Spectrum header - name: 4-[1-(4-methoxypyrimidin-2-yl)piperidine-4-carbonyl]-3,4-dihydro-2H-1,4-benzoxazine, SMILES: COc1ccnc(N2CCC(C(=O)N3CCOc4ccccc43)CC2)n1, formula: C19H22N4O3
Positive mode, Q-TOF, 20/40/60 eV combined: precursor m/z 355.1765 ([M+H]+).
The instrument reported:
<pre>
> 95.0607 21
> 109.0401 201
> 123.0923 22
> 138.0669 563
> 150.0669 23
> 164.0827 249
> 176.0827 45
> 190.0983 52
> 191.1051 28
> 192.1141 622
> 202.0972 30
> 220.1091 823
> 355.1779 1000
</pre>
CCS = 184.8
